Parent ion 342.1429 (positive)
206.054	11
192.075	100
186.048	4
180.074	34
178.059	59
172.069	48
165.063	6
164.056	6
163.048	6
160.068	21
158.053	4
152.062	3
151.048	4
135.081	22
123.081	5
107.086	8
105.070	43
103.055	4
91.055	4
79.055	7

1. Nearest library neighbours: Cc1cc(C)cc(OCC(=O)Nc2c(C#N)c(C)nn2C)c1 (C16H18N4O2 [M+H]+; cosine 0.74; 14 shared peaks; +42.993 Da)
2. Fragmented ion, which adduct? [M+H]+
3. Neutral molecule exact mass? 341.1351
4. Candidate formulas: C16H18F3N3O2 (+1.5 ppm), C19H20FN3S (-1.7 ppm), C11H19ClF3N7 (+4.0 ppm); 57 CHNOPSFCl formulas within 10 ppm
5. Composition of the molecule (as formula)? C16H18F3N3O2
6. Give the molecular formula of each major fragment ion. 206.054 C7H7F3N3O+, 192.075 C7H9F3N3+, 180.074 C6H9F3N3+, 178.059 C6H7F3N3+, 172.069 C7H8F2N3+, 160.068 C6H8F2N3+, 135.081 C9H11O+, 105.070 C8H9+
7. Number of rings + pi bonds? 8
8. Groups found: amide, benzene ring, pyrazole, trifluoromethyl
9. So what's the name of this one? N-[1,3-dimethyl-4-(trifluoromethyl)-1H-pyrazol-5-yl]-2-(3,5-dimethylphenoxy)acetamide
10. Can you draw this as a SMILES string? Cc1cc(C)cc(OCC(=O)Nc2c(C(F)(F)F)c(C)nn2C)c1
11. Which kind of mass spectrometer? Bruker timsTOF Pro 2
12. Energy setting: 40 eV
13. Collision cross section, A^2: 181.5
